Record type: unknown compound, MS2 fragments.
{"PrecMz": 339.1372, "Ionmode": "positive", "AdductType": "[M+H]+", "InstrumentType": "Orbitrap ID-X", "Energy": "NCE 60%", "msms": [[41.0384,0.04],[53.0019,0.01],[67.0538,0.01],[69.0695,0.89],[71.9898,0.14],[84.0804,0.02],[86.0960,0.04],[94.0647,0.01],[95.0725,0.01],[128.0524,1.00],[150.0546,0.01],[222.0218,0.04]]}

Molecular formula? C16H22N2O4S
What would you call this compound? methyl 4,5-dimethoxy-2-(piperidine-1-carbothioylamino)benzoate
Which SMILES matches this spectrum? COC(=O)c1cc(OC)c(OC)cc1NC(=S)N1CCCCC1
